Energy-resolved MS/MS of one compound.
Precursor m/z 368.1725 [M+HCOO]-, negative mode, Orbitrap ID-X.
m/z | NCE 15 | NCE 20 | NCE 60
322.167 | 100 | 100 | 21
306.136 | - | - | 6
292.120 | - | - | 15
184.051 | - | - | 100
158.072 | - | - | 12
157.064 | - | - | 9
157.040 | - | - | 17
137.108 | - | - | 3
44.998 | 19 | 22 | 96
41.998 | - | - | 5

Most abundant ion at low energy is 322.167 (C18H20N5O-); at high energy it is 184.051 (C10H6N3O-).
FORMULA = C18H21N5O
SMILES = Cn1cc(C(=O)Nc2cccc(-c3cn[nH]c3)c2)c(C(C)(C)C)n1
